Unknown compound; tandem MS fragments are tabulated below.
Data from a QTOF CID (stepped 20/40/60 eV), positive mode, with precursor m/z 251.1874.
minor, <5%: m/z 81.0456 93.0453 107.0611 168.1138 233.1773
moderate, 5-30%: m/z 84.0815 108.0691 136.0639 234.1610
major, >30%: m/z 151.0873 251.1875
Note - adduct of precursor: [M+H]+
Precursor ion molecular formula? C13H23N4O+
Neutral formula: C13H22N4O
Index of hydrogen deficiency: 5
Which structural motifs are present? amide; primary amine; piperidine; pyrazole
Identify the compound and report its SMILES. CC(C)c1cc(C(=O)N2CCCC(N)C2)nn1C
